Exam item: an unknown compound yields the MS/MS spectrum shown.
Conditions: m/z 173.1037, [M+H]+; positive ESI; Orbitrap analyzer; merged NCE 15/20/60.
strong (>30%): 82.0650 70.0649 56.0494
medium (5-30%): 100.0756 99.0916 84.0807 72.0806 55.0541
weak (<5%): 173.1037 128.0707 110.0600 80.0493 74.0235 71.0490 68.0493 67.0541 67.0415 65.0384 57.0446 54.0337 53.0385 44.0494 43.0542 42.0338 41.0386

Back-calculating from [M+H]+, 173.1037 - 1.0073 yields a neutral mass of 172.0964 Da.
Within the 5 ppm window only C6H12N4O2 is returned (error +2.3 ppm, RDBE 3).
Formulas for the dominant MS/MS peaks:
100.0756 C5H10NO+, loss of CH3N3O
84.0807 C5H10N+, loss of CH3N3O2
82.0650 C5H8N+, loss of CH5N3O2
72.0806 C4H10N+, loss of C2H3N3O2
70.0649 C4H8N+, loss of C2H5N3O2
56.0494 C3H6N+, loss of C3H7N3O2
55.0541 C4H7+, loss of C2H6N4O2
Structure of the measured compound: azidonorleucine, C6H12N4O2, [N-]=[N+]=NCCCCC(N)C(=O)O.
